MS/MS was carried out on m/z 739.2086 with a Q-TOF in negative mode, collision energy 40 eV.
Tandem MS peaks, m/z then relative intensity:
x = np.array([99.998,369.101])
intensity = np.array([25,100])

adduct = [2M-H]-
formula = C16H17F3N4OS
fragments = 369.101 C16H16F3N4OS-; 99.998 C2H2N3S-
smiles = O=C(NCC1(c2cccc(C(F)(F)F)c2)CCCC1)Nc1nncs1
